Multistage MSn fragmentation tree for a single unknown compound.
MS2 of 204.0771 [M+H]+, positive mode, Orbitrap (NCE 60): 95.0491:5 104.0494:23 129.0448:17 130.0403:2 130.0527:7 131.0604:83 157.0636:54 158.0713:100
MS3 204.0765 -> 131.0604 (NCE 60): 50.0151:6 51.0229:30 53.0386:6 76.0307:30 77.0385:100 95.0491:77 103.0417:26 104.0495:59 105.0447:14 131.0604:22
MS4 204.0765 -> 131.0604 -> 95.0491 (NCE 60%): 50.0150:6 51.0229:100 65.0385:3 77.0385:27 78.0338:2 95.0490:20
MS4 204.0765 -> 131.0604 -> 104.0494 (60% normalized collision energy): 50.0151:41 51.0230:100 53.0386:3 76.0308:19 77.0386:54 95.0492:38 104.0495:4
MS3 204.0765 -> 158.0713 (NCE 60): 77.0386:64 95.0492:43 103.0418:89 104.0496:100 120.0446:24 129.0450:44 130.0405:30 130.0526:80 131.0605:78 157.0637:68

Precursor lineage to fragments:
C10H10N3O2+ -(C2H3NO2)-> C8H7N2+ -(CHN)-> C7H6N+
C10H10N3O2+ -(CH2O2)-> C9H8N3+
Formula	C10H9N3O2
Smiles	O=C(O)CNc1ncnc2ccccc12
